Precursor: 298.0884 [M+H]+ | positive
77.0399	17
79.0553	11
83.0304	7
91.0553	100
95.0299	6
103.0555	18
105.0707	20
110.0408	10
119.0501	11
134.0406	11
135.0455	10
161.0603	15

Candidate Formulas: C11H18Cl2FN3O (+0.1 ppm), C17H12FNO3 (+3.4 ppm), C9H16FN3O5S (+5.6 ppm), C12H12F5NO2 (+7.8 ppm), C12H21ClFNS2 (+7.8 ppm); 41 CHNOPSFCl formulas within 10 ppm
Formula: C17H12FNO3
Precursor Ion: C17H13FNO3+
Groups: amide, benzene ring, aryl fluoride
Smiles: Cc1ccc2oc(C(=O)Nc3ccc(F)cc3)cc(=O)c2c1
Instrument: Bruker timsTOF Pro 2
Collision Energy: 60 eV
